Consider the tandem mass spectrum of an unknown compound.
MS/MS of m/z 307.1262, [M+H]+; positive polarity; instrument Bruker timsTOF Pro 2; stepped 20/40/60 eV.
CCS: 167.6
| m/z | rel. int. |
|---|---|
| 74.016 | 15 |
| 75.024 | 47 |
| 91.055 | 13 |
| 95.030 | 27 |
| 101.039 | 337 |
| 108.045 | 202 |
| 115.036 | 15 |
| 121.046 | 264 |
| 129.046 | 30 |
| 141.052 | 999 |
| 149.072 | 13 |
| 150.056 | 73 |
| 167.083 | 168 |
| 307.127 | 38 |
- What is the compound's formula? C16H16F2N2O2
- Notes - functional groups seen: amide, benzene ring, aryl fluoride
- Structure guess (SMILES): Cc1onc(C2CC2)c1C(=O)NC(C)c1ccc(F)cc1F
